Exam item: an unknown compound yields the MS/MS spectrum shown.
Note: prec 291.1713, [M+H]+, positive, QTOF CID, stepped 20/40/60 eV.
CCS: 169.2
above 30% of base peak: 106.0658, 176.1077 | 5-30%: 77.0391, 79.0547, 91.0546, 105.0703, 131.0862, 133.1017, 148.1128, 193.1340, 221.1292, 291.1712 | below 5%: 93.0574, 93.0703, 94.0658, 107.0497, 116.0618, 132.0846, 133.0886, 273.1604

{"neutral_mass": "290.1630", "precursor_ion": "C16H23N2O3+", "fragments": "221.1292 C12H17N2O2+; 176.1077 C11H14NO+; 106.0658 C7H8N+", "diagnostic_ions": "91.0546 = benzyl/tropylium, 77.0391 = phenyl", "formula": "C16H22N2O3", "rdbe": "7", "groups": "amide, benzene ring", "smiles": "CC(C)C(=O)Nc1cccc(CNC(=O)C2CCOC2)c1", "name": "N-{[3-(2-methylpropanamido)phenyl]methyl}oxolane-3-carboxamide"}
